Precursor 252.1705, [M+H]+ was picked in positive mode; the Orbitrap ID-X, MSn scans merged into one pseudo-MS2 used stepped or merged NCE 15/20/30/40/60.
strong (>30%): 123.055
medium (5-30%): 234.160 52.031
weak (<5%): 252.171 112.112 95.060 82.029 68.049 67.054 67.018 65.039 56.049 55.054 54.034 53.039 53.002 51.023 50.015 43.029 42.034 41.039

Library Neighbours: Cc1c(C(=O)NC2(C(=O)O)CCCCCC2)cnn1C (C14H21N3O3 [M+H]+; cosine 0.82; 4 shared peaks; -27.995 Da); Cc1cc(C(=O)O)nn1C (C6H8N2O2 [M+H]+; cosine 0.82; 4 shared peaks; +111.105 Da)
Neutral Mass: 251.1634
Formula: C13H21N3O2
Precursor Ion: C13H22N3O2+
Rdbe: 5
Smiles: Cc1c(C(=O)N2CCCC(C)(O)CC2)cnn1C
